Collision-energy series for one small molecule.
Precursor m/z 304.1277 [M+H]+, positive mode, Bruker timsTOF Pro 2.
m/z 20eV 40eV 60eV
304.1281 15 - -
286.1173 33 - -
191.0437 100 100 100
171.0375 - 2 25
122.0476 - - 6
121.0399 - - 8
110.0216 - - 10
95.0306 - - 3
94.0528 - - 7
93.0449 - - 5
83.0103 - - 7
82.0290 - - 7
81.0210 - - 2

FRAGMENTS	286.1173 C13H15F3N3O+; 191.0437 C7H6F3N2O+
FORMULA	C13H16F3N3O2
SMILES	Cc1nn(CC(F)(F)F)cc1C(=O)N1CC(O)C2(CC2)C1
